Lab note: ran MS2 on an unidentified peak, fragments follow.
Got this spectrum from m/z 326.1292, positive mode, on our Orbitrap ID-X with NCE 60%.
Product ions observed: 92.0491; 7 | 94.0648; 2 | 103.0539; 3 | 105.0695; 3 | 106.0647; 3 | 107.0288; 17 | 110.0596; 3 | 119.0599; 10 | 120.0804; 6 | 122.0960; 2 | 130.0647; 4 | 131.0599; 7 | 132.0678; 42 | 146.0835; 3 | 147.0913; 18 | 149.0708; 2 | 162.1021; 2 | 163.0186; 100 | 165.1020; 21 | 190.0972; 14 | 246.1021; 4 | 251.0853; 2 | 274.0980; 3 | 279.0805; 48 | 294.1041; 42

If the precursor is [M+H]+, then M = 326.1292 - 1.0073 = 325.1219 Da.
Accurate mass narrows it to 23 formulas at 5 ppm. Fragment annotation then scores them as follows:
C13H17ClFN7 +0.4 ppm, 59%
C8H14F3N9O2 -1.0 ppm, 77%
C18H16FN3O2 -2.2 ppm, 89%
C9H18F2N7O2P -2.6 ppm, 86%
C10H18ClF2N7O -3.1 ppm, 67%
Final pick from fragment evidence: C18H16FN3O2, at -2.2 ppm, RDBE 12.
The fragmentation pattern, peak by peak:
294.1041 C17H13FN3O+, loss of CH4O
190.0972 C10H12N3O+, loss of C8H5FO
163.0186 C9H4FO2+, loss of C9H13N3
147.0913 C9H11N2+, loss of C9H6FNO2
132.0678 C8H8N2+, loss of C10H9FNO2
119.0599 C7H7N2+, loss of C11H10FNO2
107.0288 C7H4F+, loss of C11H13N3O2
Fragment-to-structure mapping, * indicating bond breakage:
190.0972 *C(=O)Nc1nc(CC)cc(C2CC2)n1
163.0186 *C(=O)c1cc2cc(F)ccc2o1
147.0913 *c1nc(CC)cc(C2CC2)n1
132.0678 *Cc1cc(C2CC2)nc(*)n1
Spectrum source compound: CCc1cc(C2CC2)nc(NC(=O)c2cc3cc(F)ccc3o2)n1, C18H16FN3O2.
